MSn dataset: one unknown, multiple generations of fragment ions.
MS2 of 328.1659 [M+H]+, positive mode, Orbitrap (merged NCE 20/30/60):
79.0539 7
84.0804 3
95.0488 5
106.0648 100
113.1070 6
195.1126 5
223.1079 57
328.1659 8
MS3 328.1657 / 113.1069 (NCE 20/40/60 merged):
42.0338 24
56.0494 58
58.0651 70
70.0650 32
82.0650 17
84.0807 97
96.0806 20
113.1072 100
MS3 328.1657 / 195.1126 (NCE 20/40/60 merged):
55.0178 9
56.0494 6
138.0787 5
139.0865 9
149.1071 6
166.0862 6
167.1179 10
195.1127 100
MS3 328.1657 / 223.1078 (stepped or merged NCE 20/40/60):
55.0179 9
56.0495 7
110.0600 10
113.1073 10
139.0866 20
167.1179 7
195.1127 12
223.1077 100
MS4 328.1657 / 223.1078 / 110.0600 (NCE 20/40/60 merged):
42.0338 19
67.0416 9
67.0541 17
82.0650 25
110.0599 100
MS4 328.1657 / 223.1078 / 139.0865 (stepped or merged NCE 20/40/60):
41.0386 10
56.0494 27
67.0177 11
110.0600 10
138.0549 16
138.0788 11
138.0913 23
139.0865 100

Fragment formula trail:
C18H22N3O3+, minus C12H9NO3 gives C6H13N2+
C18H22N3O3+, minus C8H7NO gives C10H15N2O2+
C18H22N3O3+, minus C7H7N gives C11H15N2O3+, minus C5H7NO2 gives C6H8NO+
C18H22N3O3+, minus C7H7N gives C11H15N2O3+, minus C4H4O2 gives C7H11N2O+
1. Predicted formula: C18H21N3O3
2. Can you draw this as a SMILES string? O=C(C1CC(=O)N(c2ccccc2)C1)N1CCN(C2CC2)C(=O)C1
3. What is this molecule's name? 1-cyclopropyl-4-(5-oxo-1-phenylpyrrolidine-3-carbonyl)piperazin-2-one
